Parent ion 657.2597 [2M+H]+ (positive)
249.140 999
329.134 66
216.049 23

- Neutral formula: C15H21FN2O3S
- Connectivity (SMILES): CS(=O)(=O)Cc1ccc(NCC(=O)N2CCCCC2)cc1F
- Which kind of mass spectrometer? Bruker timsTOF Pro 2
- CE: 40 eV
- Collision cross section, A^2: 235.4
